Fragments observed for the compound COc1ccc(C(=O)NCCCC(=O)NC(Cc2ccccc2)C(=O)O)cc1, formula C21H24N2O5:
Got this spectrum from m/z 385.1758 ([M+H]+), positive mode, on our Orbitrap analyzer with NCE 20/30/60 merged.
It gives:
strong (>30%): 135.044 [C8H7O2+]
medium (5-30%): 233.128 [C13H17N2O2+] 120.080 [C8H10N+] 220.097 [C12H14NO3+] 125.059
weak (<5%): 95.049 [C6H7O+] 385.175 [C21H25N2O5+] 339.170 [C20H23N2O3+] 187.123 [C12H15N2+] 234.113 [C13H16NO3+] 77.038 [C6H5+]
